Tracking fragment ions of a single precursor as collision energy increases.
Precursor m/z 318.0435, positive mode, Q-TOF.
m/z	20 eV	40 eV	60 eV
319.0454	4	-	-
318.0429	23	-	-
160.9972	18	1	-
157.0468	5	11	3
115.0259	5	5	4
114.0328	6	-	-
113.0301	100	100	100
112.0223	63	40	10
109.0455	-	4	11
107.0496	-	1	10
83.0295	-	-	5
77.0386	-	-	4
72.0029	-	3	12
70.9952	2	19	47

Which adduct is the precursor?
[M+H]+
Molecular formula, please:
C13H13F2NO2S2
Which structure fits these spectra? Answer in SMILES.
Cc1nc(CS(=O)Cc2cccc(OC(F)F)c2)cs1
Name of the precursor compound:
4-({[3-(difluoromethoxy)phenyl]methanesulfinyl}methyl)-2-methyl-1,3-thiazole
